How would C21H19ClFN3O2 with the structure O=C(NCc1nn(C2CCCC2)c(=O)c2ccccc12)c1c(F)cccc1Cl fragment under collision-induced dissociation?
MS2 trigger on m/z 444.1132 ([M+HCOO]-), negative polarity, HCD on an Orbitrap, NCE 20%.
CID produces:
Mass	44.9977	128.9908	213.1027	268.1083	398.1074
RelativeIntensity	20	40	38	100	35
ion	-	C6H3ClF-	C13H13N2O-	C15H14N3O2-	C21H18ClFN3O2-
